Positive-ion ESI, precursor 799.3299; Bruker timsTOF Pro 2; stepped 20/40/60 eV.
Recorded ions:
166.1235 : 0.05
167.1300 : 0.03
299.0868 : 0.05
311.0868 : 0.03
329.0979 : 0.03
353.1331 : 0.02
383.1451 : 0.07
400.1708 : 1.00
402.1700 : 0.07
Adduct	[2M+H]+
Formula	C18H26FN3O4S
Smiles	CC(=O)Nc1cc(S(=O)(=O)N2CCCCC2C2CC(N)CCO2)ccc1F
Name	N-(5-{[2-(4-aminooxan-2-yl)piperidin-1-yl]sulfonyl}-2-fluorophenyl)acetamide
